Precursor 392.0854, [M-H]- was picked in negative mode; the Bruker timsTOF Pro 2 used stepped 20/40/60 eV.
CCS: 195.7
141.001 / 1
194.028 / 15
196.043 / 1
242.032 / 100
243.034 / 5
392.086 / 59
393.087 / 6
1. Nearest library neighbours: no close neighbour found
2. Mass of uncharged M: 393.0929
3. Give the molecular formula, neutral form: C16H19N5O3S2
4. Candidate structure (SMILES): CSCCC(NS(=O)(=O)c1ccccc1)c1nc(-c2ccn(C)n2)no1
5. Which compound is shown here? N-{1-[3-(1-methyl-1H-pyrazol-3-yl)-1,2,4-oxadiazol-5-yl]-3-(methylsulfanyl)propyl}benzenesulfonamide
